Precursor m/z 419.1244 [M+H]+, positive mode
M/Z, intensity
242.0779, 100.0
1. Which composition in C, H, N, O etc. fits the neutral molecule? C21H20F2N2O3S
2. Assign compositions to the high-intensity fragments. 242.0779 C15H10F2N+
3. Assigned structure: O=C(CCc1c(-c2ccc(F)cc2)[nH]c2ccc(F)cc12)NC1CCS(=O)(=O)C1
4. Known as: N-(1,1-dioxo-1lambda6-thiolan-3-yl)-3-[5-fluoro-2-(4-fluorophenyl)-1H-indol-3-yl]propanamide
5. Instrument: Bruker timsTOF Pro 2
6. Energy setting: 40 eV
7. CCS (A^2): 186.4
